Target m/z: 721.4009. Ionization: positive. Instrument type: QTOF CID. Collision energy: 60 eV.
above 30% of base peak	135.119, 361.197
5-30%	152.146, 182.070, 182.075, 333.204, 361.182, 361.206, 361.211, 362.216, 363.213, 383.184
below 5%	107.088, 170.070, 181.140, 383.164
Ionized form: [2M+H]+. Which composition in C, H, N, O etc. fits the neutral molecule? C22H24N4O. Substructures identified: amide; nitrile; benzene ring; imidazole. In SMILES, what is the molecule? N#Cc1cccc(-c2c[nH]c(CNC(=O)C34CC5CC(CC(C5)C3)C4)n2)c1.
